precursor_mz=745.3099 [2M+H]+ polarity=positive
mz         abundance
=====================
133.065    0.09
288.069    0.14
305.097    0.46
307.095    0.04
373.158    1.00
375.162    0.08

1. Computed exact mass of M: 372.1508
2. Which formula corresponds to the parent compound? C20H24N2O3S
3. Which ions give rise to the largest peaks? 373.158 C20H25N2O3S+, 288.069 C15H14NO3S+, 133.065 C9H9O+
4. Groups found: amide, sulfonamide, benzene ring
5. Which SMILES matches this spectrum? Cc1ccc(C)c(C(=O)Nc2ccc(S(=O)(=O)NC3CCCC3)cc2)c1
6. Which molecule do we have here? N-[4-(cyclopentylsulfamoyl)phenyl]-2,5-dimethylbenzamide
7. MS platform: Bruker timsTOF Pro 2
8. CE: 40 eV
9. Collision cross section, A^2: 275.7
